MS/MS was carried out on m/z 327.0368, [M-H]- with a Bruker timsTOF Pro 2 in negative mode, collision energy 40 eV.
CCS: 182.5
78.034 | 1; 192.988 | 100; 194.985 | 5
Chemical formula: C17H13ClN2OS
Can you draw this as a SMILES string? c1cc(-c2ccc(C(=O)NCc3cccnc3)s2)ccc1Cl
